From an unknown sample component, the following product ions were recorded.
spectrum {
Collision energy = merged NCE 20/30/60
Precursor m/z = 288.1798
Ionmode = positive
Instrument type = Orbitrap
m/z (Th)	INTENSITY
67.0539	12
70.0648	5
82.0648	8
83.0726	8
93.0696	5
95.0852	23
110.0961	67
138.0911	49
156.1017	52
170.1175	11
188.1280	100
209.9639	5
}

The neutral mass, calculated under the [M+H]+ assumption, is 288.1798 - 1.0073 = 287.1725 Da.
We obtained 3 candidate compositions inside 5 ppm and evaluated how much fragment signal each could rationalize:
C15H26FNOS +2.1 ppm, 51%
C14H25NO5 -2.6 ppm, 99%
C10H21F4N5 -2.7 ppm, 4%
m/z 188.1280: C9H18NO3+ (C14H25NO5); unassigned (C15H26FNOS).
The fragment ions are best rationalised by C14H25NO5 (delta -2.6 ppm, RDBE 3).
Sub-formulas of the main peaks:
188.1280 C9H18NO3+, loss of a Boc group, as isobutene + CO2 (C5H8O2)
170.1175 C9H16NO2+, loss of C5H10O3
156.1017 C8H14NO2+, loss of C6H12O3
138.0911 C8H12NO+, loss of C6H14O4
110.0961 C7H12N+, loss of C7H14O5
95.0852 C7H11+, loss of C7H15NO5
83.0726 C5H9N+, loss of C9H17O5
82.0648 C5H8N+, loss of C9H18O5
67.0539 C5H7+, loss of C9H19NO5
Rough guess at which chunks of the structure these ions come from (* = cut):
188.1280 *N1CCCC1C(OC)C(C)C(=O)O
170.1175 *C1CCCN1C(=O)OC(C)(C)C
138.0911 *C(C)C(OC)C1CCCN1*
So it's CC(C)(C)OC(=O)N1CCCC1C(OC)C(C)C(=O)O, which fits C14H25NO5.
